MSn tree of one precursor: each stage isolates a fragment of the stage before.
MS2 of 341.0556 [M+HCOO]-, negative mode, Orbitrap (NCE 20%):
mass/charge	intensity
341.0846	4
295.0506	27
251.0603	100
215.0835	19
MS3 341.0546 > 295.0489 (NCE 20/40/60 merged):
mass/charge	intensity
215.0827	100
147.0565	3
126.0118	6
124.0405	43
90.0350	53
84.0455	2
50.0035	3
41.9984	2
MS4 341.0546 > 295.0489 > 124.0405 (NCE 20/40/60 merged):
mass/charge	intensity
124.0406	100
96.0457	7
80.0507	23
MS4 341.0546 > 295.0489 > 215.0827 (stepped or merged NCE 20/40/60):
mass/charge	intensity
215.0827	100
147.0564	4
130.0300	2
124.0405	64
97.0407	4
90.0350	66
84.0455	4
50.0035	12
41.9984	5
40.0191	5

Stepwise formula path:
C14H14ClN2O6- -(CH2O2)-> C13H12ClN2O4- -(C7H6ClNO2)-> C6H6NO2-
C14H14ClN2O6- -(CH2O2)-> C13H12ClN2O4- -(CHClO2)-> C12H11N2O2-
1. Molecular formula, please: C13H13ClN2O4
2. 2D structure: O=C(CNC(=O)C1CC1)Nc1ccc(Cl)c(C(=O)O)c1
